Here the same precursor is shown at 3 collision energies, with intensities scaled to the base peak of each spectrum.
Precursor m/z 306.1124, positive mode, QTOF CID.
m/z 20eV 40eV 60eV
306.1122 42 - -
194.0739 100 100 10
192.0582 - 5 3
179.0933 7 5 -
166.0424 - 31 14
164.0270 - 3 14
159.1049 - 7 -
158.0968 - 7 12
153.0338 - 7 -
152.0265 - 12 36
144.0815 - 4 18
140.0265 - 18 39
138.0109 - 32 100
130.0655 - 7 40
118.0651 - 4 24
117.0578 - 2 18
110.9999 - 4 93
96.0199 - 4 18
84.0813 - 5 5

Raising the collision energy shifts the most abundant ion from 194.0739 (C11H13ClN+) to 138.0109 (C7H5ClN+).
{"adduct": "[M+H]+", "fragments": "194.0739 C11H13ClN+; 166.0424 C9H9ClN+; 164.0270 C9H7ClN+; 158.0968 C11H12N+; 152.0265 C8H7ClN+; 144.0815 C10H10N+; 140.0265 C7H7ClN+; 138.0109 C7H5ClN+", "formula": "C14H16ClN5O", "smiles": "O=C(NC1CCCN(c2ccccc2Cl)C1)c1c[nH]nn1"}
